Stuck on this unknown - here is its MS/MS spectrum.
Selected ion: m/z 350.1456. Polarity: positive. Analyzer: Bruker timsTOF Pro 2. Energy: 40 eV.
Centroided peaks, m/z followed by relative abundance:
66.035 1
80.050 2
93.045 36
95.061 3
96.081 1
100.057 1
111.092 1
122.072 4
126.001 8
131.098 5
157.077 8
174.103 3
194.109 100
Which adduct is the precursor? [M+H]+. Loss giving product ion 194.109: C6H8N2OS. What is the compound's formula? C16H20FN5OS. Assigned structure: CN(CC1CC(F)CN1Cc1cncnc1)C(=O)Nc1ccsc1.
